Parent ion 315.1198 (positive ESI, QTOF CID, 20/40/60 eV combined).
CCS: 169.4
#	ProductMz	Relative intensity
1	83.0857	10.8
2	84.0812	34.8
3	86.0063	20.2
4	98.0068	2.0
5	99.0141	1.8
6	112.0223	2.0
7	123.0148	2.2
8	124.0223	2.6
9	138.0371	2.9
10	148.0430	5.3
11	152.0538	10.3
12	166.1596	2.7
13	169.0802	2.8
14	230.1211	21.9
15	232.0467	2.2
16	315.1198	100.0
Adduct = [M+H]+
Neutral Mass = 314.1123
Precursor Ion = C14H23N2O2S2+
Fragments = 230.1211 C11H20NO2S+, 152.0538 C8H10NS+, 148.0430 C5H10NO2S+, 86.0063 C3H4NS+, 84.0812 C5H10N+, 83.0857 C6H11+
Diagnostic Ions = 84.0812 = tetrahydropyridinium (piperidine type)
Formula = C14H22N2O2S2
Rdbe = 5
Groups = sulfonamide, piperidine, thiazole
Smiles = O=S(=O)(CC1CCCC1)N1CCCCC1c1nccs1
